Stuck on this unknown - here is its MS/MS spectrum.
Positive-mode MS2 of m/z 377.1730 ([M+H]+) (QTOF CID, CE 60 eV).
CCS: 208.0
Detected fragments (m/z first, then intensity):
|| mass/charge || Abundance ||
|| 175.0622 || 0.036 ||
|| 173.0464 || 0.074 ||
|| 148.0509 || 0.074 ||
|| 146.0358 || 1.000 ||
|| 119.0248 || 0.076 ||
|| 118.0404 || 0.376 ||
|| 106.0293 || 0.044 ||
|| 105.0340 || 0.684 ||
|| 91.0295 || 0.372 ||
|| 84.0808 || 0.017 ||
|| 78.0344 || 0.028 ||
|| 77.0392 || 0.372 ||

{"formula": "C20H20N6O2", "smiles": "O=C(NC1CCN(C(=O)c2ccc(-n3cncn3)nc2)CC1)c1ccccc1", "name": "N-{1-[6-(1H-1,2,4-triazol-1-yl)pyridine-3-carbonyl]piperidin-4-yl}benzamide"}
